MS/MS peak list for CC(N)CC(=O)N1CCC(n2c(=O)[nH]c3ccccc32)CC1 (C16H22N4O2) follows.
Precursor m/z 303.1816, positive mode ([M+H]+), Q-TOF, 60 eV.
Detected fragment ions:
major: [84.081 [C5H10N+] / 135.056 [C7H7N2O+] / 173.072 [C10H9N2O+]]
moderate: [82.065 [C5H8N+] / 92.050 [C6H6N+] / 93.058 [C6H7N+] / 107.061 [C6H7N2+] / 119.061 [C7H7N2+] / 128.050 / 130.066 / 131.073 / 145.077 [C9H9N2+] / 147.056 [C8H7N2O+] / 158.048 [C9H6N2O+] / 161.073 [C9H9N2O+] / 201.104 [C12H13N2O+]]
minor: [103.055 / 130.053 [C8H6N2+] / 131.061 [C8H7N2+] / 171.056 [C10H7N2O+]]
Ion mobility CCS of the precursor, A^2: 169.8
